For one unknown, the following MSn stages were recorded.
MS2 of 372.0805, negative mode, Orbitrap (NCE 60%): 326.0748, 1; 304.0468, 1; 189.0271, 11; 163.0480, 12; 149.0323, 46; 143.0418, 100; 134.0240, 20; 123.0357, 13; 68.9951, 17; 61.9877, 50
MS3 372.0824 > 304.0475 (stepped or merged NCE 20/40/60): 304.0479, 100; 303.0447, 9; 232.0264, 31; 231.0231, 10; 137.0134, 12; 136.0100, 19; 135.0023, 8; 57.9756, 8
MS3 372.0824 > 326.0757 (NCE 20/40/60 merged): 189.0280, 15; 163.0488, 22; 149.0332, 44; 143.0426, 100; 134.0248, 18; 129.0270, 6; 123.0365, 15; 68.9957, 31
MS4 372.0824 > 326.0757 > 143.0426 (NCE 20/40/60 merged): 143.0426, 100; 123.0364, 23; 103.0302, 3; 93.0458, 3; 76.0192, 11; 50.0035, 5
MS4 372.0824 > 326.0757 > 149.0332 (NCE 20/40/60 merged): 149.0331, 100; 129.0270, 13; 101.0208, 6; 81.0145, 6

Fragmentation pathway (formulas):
C15H13F3N3O5- -(CH2O2)-> C14H11F3N3O3- -(C8H6FNO3)-> C6H5F2N2-
C15H13F3N3O5- -(CH2O2)-> C14H11F3N3O3- -(C9H7NO3)-> C5H4F3N2-
- Which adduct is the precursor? [M+HCOO]-
- From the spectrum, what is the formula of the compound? C14H12F3N3O3
- Best-matching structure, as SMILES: Cc1cc(C(F)(F)F)nn1CC(=O)Nc1ccc2c(c1)OCO2
- Name: N-(1,3-benzodioxol-5-yl)-2-[5-methyl-3-(trifluoromethyl)-1H-pyrazol-1-yl]acetamide
